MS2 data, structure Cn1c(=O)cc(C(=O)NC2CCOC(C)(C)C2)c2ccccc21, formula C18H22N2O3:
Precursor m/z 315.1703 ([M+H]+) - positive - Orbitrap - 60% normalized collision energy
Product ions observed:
msms <- data.frame(m_z = c(55.0542, 56.0495, 67.0542, 69.0698, 89.0386, 95.0855, 130.0651, 132.0808, 158.0600, 160.0757, 186.0551, 203.0816),
  rel_int = c(150, 86, 77, 107, 285, 69, 347, 105, 1000, 177, 177, 487))
